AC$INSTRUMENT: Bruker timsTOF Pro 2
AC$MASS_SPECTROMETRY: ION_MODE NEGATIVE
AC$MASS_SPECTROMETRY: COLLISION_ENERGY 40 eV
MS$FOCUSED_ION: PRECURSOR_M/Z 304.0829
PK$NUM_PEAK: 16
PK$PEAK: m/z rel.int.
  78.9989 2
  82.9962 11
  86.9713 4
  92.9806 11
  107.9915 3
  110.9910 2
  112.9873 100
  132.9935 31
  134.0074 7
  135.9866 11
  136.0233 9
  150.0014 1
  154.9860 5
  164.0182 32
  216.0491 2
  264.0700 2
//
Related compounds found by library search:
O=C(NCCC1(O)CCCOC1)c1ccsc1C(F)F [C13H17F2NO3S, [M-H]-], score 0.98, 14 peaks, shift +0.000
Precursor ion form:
[M-H]-
Provide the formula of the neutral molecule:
C13H17F2NO3S
Composition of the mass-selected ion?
C13H16F2NO3S-
Formula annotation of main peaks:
135.9866 C6H2NOS-; 92.9806 C5HS-; 82.9962 C4H3S-
Proper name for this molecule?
2-(difluoromethyl)-N-[2-(4-hydroxyoxan-4-yl)ethyl]thiophene-3-carboxamide
Elucidated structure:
O=C(NCCC1(O)CCOCC1)c1ccsc1C(F)F
